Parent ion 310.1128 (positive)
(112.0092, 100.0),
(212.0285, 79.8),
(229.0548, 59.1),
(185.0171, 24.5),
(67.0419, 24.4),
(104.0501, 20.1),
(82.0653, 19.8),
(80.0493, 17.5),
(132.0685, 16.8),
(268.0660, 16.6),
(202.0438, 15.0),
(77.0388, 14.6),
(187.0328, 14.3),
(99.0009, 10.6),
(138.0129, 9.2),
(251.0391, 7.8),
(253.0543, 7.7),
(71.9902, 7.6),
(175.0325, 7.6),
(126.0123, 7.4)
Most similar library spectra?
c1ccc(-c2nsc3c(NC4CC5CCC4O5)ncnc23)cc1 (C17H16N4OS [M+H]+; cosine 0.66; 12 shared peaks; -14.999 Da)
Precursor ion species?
[M+H]+
exact_mass_neutral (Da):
309.1048
What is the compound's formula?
C16H15N5S
Calculate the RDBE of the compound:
12
Output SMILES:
NC12CC1CN(c1ncnc3c(-c4ccccc4)nsc13)C2
MS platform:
Bruker timsTOF Pro 2
CE:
60 eV
Collision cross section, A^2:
171.3
